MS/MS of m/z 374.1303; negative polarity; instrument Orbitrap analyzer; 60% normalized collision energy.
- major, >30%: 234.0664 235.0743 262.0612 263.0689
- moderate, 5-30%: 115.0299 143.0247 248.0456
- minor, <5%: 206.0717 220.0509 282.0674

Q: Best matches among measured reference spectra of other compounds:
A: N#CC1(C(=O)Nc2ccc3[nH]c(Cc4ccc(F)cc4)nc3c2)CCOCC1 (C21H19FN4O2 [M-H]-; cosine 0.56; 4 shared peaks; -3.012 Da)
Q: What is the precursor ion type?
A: [M-H]-
Q: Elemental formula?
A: C22H18FN3O2
Q: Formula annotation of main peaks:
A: 263.0689 C15H9N3O2-; 262.0612 C15H8N3O2-; 234.0664 C14H8N3O-
Q: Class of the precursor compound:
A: Diazanaphthalenes / Benzodiazines
Q: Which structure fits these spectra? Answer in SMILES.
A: Cc1cc(F)c(Nc2ncnc3cc(OCc4ccccc4)ccc23)cc1O
